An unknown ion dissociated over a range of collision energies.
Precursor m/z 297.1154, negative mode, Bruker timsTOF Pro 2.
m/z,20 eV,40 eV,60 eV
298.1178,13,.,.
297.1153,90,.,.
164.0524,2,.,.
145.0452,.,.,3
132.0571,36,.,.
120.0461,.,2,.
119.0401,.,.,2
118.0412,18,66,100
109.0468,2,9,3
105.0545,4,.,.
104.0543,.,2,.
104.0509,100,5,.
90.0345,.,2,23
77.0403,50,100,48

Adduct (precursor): [M-H]-
Formula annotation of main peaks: 132.0571 C7H6N3-, 118.0412 C6H4N3-
Empirical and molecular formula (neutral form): C16H15FN4O
Connectivity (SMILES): O=C(Cn1nnc2ccccc21)NCCc1cccc(F)c1
